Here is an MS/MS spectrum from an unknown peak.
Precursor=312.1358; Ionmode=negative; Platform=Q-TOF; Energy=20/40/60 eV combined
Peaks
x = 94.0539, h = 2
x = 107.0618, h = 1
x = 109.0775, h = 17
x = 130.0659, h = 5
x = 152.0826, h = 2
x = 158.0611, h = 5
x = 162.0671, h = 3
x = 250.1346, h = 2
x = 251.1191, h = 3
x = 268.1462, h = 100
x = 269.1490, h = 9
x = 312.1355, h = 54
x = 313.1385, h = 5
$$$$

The [M-H]- assignment implies a neutral mass of 312.1358 + 1.0073 = 313.1431 Da.
35 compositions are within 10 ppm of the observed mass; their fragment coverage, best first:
C17H19N3O3 +1.4 ppm, 91%
C8H21FN7O3P +1.0 ppm, 89%
C14H20FN3O4 -2.3 ppm, 89%
C9H23N5O5S +3.5 ppm, 84%
C9H21ClFN7O2 +0.5 ppm, 82%
Result: C17H19N3O3 (+1.4 ppm, RDBE 10). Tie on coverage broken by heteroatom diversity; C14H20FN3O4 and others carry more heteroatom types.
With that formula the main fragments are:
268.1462 C16H18N3O-, loss of carbon dioxide (CO2)
158.0611 C10H8NO-, loss of C7H10N2O2
130.0659 C9H8N-, loss of C8H10N2O3
109.0775 C6H9N2-, loss of C11H9NO3
Substructures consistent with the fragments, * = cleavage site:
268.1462 *C1Cc2ccccc2CN1C(=O)c1c(C)nn(C)c1C
130.0659 *C1Cc2ccccc2CN1*
109.0775 *c1c(C)nn(C)c1C
The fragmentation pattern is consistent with Cc1nn(C)c(C)c1C(=O)N1Cc2ccccc2CC1C(=O)O, formula C17H19N3O3.
